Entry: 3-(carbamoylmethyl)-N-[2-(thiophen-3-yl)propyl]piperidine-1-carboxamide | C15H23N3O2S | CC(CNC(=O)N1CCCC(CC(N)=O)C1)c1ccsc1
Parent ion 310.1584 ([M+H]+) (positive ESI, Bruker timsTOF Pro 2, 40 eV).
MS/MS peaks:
mass | 81.0699 | 83.0490 | 83.0857 | 84.0807 | 97.0106 | 108.0808 | 109.0653 | 124.0759 | 126.0917 | 143.1184 | 152.0709 | 169.0976
intensity | 7 | 6 | 2 | 6 | 3 | 4 | 6 | 11 | 100 | 5 | 4 | 7
ann | C6H9+ | C5H7O+ | C6H11+ | C5H10N+ | C5H5S+ | C7H10N+ | C7H9O+ | C7H10NO+ | C7H12NO+ | C7H15N2O+ | C8H10NO2+ | C8H13N2O2+
